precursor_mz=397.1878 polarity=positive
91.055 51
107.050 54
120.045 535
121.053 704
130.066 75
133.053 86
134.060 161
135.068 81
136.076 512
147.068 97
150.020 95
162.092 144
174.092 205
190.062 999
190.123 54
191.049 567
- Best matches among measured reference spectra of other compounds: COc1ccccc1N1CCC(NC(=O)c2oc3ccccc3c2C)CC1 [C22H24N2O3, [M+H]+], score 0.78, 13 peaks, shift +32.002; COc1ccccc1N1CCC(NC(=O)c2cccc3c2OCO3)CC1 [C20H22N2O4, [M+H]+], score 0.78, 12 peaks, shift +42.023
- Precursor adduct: [M+H]+
- Which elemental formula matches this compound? C21H24N4O4
- formula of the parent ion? C21H25N4O4+
- Which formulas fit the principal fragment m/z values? 190.062 C9H8N3O2+, 136.076 C8H10NO+, 120.045 C7H6NO+
- Single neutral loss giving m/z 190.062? C12H17NO2
- Structure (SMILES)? COc1ccccc1N1CCC(NC(=O)c2c(C)oc3ncn(C)c(=O)c23)CC1
- MS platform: Bruker timsTOF Pro 2
- Collision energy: 60 eV
- Collision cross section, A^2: 195.0
